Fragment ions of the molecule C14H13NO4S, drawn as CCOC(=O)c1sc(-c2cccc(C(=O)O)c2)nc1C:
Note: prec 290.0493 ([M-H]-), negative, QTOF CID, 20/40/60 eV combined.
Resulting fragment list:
70.9955 90
102.0340 25
134.0070 28
158.0070 22
173.0304 195
218.0276 58
246.0594 999
290.0482 101
CCS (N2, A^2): 187.2
